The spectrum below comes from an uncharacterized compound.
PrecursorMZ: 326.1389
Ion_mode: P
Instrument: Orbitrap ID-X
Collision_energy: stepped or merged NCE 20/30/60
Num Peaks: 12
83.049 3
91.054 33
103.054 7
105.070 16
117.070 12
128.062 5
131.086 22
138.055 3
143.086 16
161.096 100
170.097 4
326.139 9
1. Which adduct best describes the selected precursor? [M+H]+
2. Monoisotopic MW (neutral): 325.1314
3. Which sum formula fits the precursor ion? C19H20NO4+
4. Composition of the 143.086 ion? C11H11+
5. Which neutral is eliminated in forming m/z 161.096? C8H7NO3
6. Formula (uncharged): C19H19NO4
7. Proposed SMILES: O=C(Nc1ccc2c(c1)OCO2)C1(c2ccccc2)CCOCC1
